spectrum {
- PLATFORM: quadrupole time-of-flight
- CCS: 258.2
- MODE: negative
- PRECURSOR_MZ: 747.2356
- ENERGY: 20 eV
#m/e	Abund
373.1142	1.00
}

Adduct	[2M-H]-
Formula	C18H19FN4O2S
Fragments	373.1142 C18H18FN4O2S-
